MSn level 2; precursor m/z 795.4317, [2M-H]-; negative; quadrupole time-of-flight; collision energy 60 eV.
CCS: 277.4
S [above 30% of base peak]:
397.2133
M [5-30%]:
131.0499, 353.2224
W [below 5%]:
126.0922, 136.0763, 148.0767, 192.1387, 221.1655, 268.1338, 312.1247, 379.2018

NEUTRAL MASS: 398.2206
FORMULA: C23H30N2O4
RDBE: 10
SMILES: C1CCN(C(=O)C2CC23CCN(C(=O)CCc2ccccc2C(=O)O)CC3)CC1
